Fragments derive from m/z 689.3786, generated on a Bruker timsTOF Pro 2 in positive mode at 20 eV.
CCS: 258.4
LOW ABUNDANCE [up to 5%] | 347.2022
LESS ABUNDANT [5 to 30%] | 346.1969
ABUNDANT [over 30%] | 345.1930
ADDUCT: [2M+H]+
NEUTRAL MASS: 344.1848
FORMULA: C18H24N4O3
PRECURSOR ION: C36H49N8O6+
FRAGMENTS: 345.1930 C18H25N4O3+
